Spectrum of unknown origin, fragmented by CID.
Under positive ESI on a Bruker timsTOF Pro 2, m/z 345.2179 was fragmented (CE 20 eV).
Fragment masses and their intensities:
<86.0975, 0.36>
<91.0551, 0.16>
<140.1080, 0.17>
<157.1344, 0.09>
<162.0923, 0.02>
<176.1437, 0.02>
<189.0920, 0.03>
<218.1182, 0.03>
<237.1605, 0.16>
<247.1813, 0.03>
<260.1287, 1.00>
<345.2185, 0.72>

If [M+H]+ is correct, the neutral compound is 345.2179 - 1.0073 = 344.2106 Da.
10 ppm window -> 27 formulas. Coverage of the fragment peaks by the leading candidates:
C13H28N8OS -0.2 ppm, 100%
C20H28N2O3 +1.8 ppm, 100%
C16H24N8O +9.6 ppm, 100%
The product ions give C20H28N2O3 and C16H24N8O the same support; formula: C20H28N2O3 (+1.8 ppm, RDBE 8).
Assigned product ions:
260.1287 C15H18NO3+, loss of piperidine (C5H11N)
237.1605 C13H21N2O2+, loss of C7H8O
218.1182 C13H16NO2+, loss of C7H13NO
157.1344 C8H17N2O+, loss of C12H12O2
140.1080 C8H14NO+, loss of C12H15NO2
91.0551 C7H7+, loss of C13H22N2O3; benzyl/tropylium
86.0975 C5H12N+, loss of C15H17NO3
These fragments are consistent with 3-(benzyloxy)-N-[3-oxo-3-(piperidin-1-yl)propyl]cyclobutane-1-carboxamide, C20H28N2O3 (C(=O)(NCCC(=O)N1CCCCC1)C1CC(OCc2ccccc2)C1).
